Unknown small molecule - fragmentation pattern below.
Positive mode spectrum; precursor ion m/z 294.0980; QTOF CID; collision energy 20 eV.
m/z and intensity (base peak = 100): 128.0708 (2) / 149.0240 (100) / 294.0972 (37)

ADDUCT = [M+H]+
FORMULA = C14H15NO6
SMILES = c12cc(C(=O)N3CCC(O)(C(=O)O)CC3)ccc1OCO2
NAME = 1-(1,3-dioxaindane-5-carbonyl)-4-hydroxypiperidine-4-carboxylic acid
